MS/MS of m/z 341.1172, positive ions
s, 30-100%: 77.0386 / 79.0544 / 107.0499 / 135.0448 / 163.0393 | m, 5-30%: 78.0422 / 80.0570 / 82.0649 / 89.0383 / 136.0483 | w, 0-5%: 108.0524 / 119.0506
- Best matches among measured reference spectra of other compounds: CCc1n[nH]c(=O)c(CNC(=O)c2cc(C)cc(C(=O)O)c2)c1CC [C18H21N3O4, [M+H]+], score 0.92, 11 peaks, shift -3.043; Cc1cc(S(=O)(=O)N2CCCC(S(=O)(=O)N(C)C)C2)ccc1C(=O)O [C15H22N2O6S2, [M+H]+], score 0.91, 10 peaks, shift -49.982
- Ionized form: [M+H]+
- MolecularFormula: C15H20N2O5S
- Major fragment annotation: 163.0393 C9H7O3+; 135.0448 C8H7O2+; 107.0499 C7H7O+; 79.0544 C6H7+; 77.0386 C6H5+
- Class-specific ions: 77.0386 = phenyl
- Calculate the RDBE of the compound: 7
- Output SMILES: Cc1cc(C(=O)O)cc(C(=O)NCC2CCN(S(C)(=O)=O)C2)c1
- Exam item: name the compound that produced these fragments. 3-{[(1-methanesulfonylpyrrolidin-3-yl)methyl]carbamoyl}-5-methylbenzoic acid
- Which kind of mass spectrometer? Bruker timsTOF Pro 2
- Which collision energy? 60 eV
- CCS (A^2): 180.4
